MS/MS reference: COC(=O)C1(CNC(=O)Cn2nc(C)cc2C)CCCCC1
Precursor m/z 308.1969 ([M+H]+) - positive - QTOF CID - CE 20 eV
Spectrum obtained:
109.0766 5
154.0982 20
166.0984 7
248.1765 74
276.1714 100
308.1976 95
